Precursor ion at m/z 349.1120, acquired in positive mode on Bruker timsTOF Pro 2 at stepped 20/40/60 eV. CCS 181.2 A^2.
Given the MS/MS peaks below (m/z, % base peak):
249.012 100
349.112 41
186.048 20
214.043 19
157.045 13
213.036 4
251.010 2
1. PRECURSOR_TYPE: [M+H]+
2. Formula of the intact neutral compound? C18H18ClFN2O2
3. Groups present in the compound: amide; primary amine; benzene ring; pyrrolidine; aryl fluoride; aryl chloride
4. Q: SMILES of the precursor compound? NCC1CCN(C(=O)c2cc(Cl)ccc2Oc2ccc(F)cc2)C1
